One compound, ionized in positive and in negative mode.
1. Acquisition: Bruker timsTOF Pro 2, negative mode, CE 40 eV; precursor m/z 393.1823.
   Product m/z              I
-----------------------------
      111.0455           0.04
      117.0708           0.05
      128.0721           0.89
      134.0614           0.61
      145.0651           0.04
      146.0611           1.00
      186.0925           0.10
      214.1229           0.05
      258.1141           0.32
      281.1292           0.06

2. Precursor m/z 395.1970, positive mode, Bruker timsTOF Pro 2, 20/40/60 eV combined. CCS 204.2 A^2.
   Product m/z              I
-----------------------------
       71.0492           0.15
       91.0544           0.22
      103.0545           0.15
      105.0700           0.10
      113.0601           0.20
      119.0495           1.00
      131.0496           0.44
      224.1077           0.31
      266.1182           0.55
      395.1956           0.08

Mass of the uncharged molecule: 394.1896 from 393.1823 as [M-H]-, 394.1897 from 395.1970 as [M+H]+.
Question: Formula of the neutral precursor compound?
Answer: C23H26N2O4
Question: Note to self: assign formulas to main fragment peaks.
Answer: from the [M+H]+ precursor, 266.1182 C17H16NO2+, 224.1077 C15H14NO+, 131.0496 C9H7O+, 119.0495 C8H7O+, 91.0544 C7H7+
Question: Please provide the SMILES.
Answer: Cc1ccc(C(=O)NC(CC(=O)NC2(CC(=O)O)CCC2)c2ccccc2)cc1
